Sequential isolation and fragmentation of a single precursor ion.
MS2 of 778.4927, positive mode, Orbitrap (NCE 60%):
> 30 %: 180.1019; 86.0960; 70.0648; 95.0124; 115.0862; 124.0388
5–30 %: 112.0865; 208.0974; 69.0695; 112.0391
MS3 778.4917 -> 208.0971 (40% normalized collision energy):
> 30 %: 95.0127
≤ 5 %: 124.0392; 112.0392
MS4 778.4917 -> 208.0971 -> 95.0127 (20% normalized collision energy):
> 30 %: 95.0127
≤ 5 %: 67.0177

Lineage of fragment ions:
C36H64N11O8+ -(C25H50N10O5)-> C11H14NO3+ -(C6H11NO)-> C5H3O2+
Which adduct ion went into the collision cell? [M+H]+
Which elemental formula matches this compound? C36H63N11O8
Can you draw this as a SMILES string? CCC(C)C(NC(=O)C(CC(C)C)NC(=O)c1ccco1)C(=O)NCC(=O)NC(CCCN=C(N)N)C(=O)NC(CC(C)C)C(=O)NC(CCCN)C(N)=O
Which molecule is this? 2-furoyl-LIGRLO-amide
